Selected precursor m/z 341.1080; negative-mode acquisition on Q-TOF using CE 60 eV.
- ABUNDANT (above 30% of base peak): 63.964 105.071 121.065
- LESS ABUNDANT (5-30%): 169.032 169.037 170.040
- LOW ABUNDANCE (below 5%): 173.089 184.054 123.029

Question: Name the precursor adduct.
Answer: [M-H]-
Question: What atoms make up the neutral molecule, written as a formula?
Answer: C17H18N4O2S
Question: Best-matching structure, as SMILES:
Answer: Cc1ccc(C)c(S(=O)(=O)Nc2[nH]nc(-c3ccncc3)c2C)c1
